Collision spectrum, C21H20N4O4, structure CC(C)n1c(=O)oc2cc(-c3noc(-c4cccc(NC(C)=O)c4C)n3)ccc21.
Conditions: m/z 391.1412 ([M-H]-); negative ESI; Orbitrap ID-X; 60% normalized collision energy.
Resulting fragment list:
147.056	100
41.998	34 "CNO-"
333.062	30 "C17H9N4O4-"
145.040	23
306.076	18
305.068	17
159.019	15
187.050	12 "C10H7N2O2-"
290.055	11 "C16H8N3O3-"
318.039	10
